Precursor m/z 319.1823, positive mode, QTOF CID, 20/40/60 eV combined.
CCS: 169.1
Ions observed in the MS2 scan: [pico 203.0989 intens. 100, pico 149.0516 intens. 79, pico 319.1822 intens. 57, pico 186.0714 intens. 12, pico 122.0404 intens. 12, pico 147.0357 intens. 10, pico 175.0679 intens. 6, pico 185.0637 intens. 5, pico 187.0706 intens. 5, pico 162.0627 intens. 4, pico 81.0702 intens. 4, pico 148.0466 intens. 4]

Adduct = [M+H]+
Formula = C18H23FN2O2
Rdbe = 8
Smiles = c1(F)ccc(N2CCC(OCC3CCCCO3)CC2)c(C#N)c1
Name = 5-fluoro-2-{4-[(oxan-2-yl)methoxy]piperidin-1-yl}benzonitrile
